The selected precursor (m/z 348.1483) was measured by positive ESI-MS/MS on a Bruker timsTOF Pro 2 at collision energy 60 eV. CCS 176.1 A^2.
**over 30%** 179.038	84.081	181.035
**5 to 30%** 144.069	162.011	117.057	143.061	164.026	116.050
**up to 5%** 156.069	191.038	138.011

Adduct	[M+H]+
Neutral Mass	347.1401
Precursor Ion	C18H23ClN3O2+
Diagnostic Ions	84.081 = tetrahydropyridinium (piperidine type)
Formula	C18H22ClN3O2
Rdbe	9
Groups	amide, methoxy, aniline nitrogen, benzene ring, pyridine, piperidine, aryl chloride
Name	1-{4-[(7-chloroquinolin-4-yl)amino]piperidin-1-yl}-3-methoxypropan-1-one
Smiles	n1ccc(NC2CCN(C(=O)CCOC)CC2)c2ccc(Cl)cc12
